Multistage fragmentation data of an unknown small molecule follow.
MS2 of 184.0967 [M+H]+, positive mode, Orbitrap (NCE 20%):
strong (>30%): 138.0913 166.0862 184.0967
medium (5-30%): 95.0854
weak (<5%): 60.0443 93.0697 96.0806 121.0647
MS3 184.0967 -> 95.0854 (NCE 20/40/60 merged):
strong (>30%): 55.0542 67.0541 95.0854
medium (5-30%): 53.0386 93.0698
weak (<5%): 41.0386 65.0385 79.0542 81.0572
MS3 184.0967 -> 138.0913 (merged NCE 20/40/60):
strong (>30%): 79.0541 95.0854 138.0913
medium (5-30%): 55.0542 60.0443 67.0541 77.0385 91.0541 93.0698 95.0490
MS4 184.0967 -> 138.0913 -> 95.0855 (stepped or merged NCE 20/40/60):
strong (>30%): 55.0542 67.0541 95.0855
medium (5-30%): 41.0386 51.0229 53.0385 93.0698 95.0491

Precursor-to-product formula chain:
C9H14NO3+ -(C2H3NO3)-> C7H11+
C9H14NO3+ -(CH2O2)-> C8H12NO+ -(CHNO)-> C7H11+
Chemical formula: C9H13NO3
Structural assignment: O=C1CC2CCC(C(=O)O)CC2N1
